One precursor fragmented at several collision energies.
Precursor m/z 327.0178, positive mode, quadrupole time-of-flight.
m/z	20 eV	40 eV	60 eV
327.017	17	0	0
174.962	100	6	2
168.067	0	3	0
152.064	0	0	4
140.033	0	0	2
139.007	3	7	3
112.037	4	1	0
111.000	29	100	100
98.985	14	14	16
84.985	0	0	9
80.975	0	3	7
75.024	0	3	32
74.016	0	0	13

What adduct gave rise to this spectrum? [M+H]+
What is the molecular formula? C11H10ClF3N2O2S
What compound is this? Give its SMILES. N#CCCN(CC(F)(F)F)S(=O)(=O)c1ccc(Cl)cc1
